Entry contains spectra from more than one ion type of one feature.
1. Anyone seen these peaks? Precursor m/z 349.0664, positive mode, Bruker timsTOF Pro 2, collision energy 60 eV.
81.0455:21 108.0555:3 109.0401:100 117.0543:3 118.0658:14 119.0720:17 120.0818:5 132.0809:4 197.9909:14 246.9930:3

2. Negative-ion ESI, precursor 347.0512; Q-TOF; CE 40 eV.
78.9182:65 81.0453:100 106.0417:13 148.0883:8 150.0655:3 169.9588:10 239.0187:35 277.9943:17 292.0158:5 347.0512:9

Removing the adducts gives 348.0591 from 349.0664 as [M+H]+, 348.0585 from 347.0512 as [M-H]-.
Formula: C15H17BrN4O
Fragments: from the [M-H]- precursor, 239.0187 C10H12BrN2-, 148.0883 C8H10N3-, 106.0417 C5H4N3-, 81.0453 C4H5N2-, 78.9182 Br-
Smiles: Cc1nc(C(=O)N2CCN(c3cccc(Br)c3)CC2)c[nH]1
